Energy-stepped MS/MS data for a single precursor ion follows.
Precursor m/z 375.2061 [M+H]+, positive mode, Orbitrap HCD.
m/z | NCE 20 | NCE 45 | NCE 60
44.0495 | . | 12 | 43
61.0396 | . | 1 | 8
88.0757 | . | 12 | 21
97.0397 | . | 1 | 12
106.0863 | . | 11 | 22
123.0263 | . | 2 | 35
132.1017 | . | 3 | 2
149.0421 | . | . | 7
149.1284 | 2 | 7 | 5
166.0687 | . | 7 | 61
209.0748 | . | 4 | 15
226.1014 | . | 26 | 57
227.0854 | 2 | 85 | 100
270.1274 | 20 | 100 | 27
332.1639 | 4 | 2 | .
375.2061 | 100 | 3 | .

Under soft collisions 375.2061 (C16H31N4O4S+) leads; under hard collisions 227.0854 (C10H15N2O2S+) leads.
Which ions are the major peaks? 270.1274 C12H20N3O2S+; 227.0854 C10H15N2O2S+; 226.1014 C10H16N3OS+; 209.0748 C10H13N2OS+; 166.0687 C9H12NS+; 123.0263 C7H7S+; 106.0863 C4H12NO2+; 97.0397 C4H5N2O+. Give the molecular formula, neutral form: C16H30N4O4S. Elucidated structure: NCCOCCOCCNC(=O)CCCCC1SCC2NC(=O)NC21.
